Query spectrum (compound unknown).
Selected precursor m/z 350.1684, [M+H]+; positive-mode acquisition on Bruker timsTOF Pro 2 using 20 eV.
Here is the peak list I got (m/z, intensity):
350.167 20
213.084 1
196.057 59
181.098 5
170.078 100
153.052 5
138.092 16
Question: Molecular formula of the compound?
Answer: C18H21F2N3O2
Question: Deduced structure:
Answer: Cc1noc(C)c1CC(C)NC(=O)N1CCc2c(F)ccc(F)c2C1
